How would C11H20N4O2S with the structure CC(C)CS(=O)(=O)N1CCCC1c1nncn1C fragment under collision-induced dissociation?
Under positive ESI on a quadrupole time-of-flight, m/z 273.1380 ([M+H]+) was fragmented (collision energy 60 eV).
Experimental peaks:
• 68.050 42 = C4H6N+
• 70.066 1000 = C4H8N+
• 78.034 27
• 84.056 804 = C3H6N3+
• 97.064 27
• 108.057 99 = C5H6N3+
• 110.072 107 = C5H8N3+
• 122.072 66 = C6H8N3+
• 124.087 27 = C6H10N3+
• 134.072 61 = C7H8N3+
Collision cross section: 160.7
